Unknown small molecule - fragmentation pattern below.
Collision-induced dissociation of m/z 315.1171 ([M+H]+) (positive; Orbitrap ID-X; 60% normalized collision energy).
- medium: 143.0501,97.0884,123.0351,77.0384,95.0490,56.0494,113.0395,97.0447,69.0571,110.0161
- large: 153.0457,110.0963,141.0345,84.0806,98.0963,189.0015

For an [M+H]+ ion, the uncharged species has mass 315.1171 - 1.0073 = 314.1098 Da.
Got 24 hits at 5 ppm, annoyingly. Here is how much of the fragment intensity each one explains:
C14H19FN2O3S -0.7 ppm, 100%
C12H13F3N6O -1.5 ppm, 82%
C8H20FN6O2PS +2.6 ppm, 78%
C14H17ClF2N4 -3.7 ppm, 89%
For C14H19FN2O3S, m/z 113.0395 corresponds to C6H6FO+; C14H17ClF2N4 offers no such fragment.
Best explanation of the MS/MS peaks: C14H19FN2O3S (-0.7 ppm, RDBE 6).
Subformula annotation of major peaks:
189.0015 C7H6FO3S+, loss of C7H14N2
110.0963 C7H12N+, loss of C7H8FNO3S
98.0963 C6H12N+, loss of C8H8FNO3S
97.0884 C6H11N+, loss of C8H9FNO3S
84.0806 C5H10N+, loss of C9H10FNO3S
What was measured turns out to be COc1ccc(S(=O)(=O)N2CC(N3CCCC3)C2)cc1F, i.e. C14H19FN2O3S.
